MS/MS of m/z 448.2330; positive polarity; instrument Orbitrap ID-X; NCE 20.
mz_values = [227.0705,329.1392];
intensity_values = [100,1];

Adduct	[M+NH4]+
Neutral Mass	430.1992
Candidate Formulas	C24H30O7 (0.0 ppm), C17H30N6O5S (-1.5 ppm), C21H31FO8 (-2.6 ppm), C19H40Cl2N2S2 (-4.2 ppm); 69 CHNOPSFCl formulas within 5 ppm
Formula	C24H30O7
Fragments	227.0705 C14H11O3+
Class	Coumarins and derivatives / Furanocoumarins
Smiles	CC(C)CC(=O)OC1c2c(ccc3ccc(=O)oc23)OC1C(C)(C)OC(=O)CC(C)C
Name	Athamantin
